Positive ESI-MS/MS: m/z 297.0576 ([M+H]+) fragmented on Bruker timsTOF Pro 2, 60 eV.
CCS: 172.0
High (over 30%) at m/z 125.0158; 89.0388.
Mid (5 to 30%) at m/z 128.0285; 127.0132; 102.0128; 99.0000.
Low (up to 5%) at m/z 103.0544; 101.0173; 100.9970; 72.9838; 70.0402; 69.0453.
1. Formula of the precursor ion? C12H14ClN4OS+
2. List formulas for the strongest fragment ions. 128.0285 C4H6N3S+, 125.0158 C7H6Cl+, 89.0388 C7H5+
3. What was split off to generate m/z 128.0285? C8H8ClNO
4. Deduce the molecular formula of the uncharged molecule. C12H13ClN4OS
5. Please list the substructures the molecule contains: amide, thioether, benzene ring, aryl chloride
6. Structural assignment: CC(Sc1nnc[nH]1)C(=O)NCc1ccc(Cl)cc1
